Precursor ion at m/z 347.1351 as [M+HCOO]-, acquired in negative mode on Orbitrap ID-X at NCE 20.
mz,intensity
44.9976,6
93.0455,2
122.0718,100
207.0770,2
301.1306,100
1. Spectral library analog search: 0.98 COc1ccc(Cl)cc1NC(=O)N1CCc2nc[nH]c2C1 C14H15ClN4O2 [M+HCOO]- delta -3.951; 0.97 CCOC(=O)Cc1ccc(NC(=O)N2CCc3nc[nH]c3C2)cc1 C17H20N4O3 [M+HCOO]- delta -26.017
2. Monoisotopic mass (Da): 302.1379
3. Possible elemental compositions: C12H24F2O4S (+1.9 ppm), C15H18N4O3 (-3.3 ppm), C13H17F3N4O (+4.8 ppm); 18 CHNOPSFCl formulas within 5 ppm
4. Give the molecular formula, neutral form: C15H18N4O3
5. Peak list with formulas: 301.1306 C15H17N4O3-, 122.0718 C6H8N3-
6. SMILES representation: COc1ccc(NC(=O)N2CCc3nc[nH]c3C2)cc1OC
7. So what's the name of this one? N-(3,4-DIMETHOXYPHENYL)-1H,4H,5H,6H,7H-IMIDAZO[4,5-C]PYRIDINE-5-CARBOXAMIDE
